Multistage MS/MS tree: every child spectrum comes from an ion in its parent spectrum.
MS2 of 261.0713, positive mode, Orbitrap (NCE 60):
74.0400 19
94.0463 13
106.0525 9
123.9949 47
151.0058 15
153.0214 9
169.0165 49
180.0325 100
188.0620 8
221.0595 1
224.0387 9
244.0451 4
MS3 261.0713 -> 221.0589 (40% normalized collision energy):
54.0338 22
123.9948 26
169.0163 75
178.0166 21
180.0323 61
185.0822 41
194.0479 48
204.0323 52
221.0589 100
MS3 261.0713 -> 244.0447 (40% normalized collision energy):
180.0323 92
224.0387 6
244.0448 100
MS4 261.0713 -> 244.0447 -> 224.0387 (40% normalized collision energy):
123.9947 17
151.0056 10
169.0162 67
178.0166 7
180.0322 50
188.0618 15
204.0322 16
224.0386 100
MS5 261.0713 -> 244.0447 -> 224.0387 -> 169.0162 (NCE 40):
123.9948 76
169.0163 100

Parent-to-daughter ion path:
C10H12ClF2N4+ -(F2H2)-> C10H10ClN4+
C10H12ClF2N4+ -(H3N)-> C10H9ClF2N3+ -(FH)-> C10H8ClFN3+
Q: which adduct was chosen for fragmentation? [M+H]+. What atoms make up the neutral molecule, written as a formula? C10H11ClF2N4. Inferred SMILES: c1(C#N)cc(Cl)c(NCC(F)(F)CN)nc1C.
